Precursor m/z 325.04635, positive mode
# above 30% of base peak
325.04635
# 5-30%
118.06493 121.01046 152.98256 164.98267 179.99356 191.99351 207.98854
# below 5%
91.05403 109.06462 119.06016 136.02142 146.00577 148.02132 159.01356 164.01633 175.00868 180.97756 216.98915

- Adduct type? [M+H]+
- Neutral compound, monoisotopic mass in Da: 324.0391
- Which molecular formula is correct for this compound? C17H12N2OS2
- Structure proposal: O=c1c2c(-c3cccs3)csc2ncn1-c1ccc(C)cc1
- MS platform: Orbitrap ID-X
- Collision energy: NCE 20/60 merged
